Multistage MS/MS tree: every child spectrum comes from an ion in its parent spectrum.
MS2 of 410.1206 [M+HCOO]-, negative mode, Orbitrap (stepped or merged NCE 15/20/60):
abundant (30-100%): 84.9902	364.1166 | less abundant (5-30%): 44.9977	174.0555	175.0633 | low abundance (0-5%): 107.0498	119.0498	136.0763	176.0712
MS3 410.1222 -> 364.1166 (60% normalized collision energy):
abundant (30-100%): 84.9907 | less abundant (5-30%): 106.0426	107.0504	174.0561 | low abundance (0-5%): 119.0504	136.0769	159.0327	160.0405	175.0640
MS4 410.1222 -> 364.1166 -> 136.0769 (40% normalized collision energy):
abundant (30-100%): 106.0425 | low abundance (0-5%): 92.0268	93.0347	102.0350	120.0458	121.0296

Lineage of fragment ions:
C20H19F3NO5- -(CH2O2)-> C19H17F3NO3- -(C11H7F3O2)-> C8H10NO-
Question: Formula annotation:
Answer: C19H18F3NO3
Question: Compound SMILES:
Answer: CN(Cc1cccc(O)c1)C(=O)C1CC1c1ccccc1OC(F)(F)F
